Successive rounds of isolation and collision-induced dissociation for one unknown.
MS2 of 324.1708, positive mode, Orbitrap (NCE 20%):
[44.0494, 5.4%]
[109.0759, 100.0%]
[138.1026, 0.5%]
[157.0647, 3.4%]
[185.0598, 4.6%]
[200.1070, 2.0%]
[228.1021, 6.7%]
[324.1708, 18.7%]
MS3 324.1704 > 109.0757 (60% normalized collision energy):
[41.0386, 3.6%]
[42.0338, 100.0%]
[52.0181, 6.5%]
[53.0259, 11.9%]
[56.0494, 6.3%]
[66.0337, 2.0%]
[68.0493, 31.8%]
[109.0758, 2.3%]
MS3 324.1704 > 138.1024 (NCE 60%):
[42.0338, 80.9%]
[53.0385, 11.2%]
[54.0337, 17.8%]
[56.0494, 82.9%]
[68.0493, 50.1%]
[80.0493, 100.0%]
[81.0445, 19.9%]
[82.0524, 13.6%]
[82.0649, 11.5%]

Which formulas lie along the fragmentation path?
C19H22N3O2+ -(C13H13NO2)-> C6H9N2+
C19H22N3O2+ -(C12H10O2)-> C7H12N3+
Which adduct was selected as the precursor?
[M+H]+
Best-fit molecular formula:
C19H21N3O2
Report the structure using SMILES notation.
Cc1nn(C)cc1CN(C)C(=O)COc1ccc2ccccc2c1
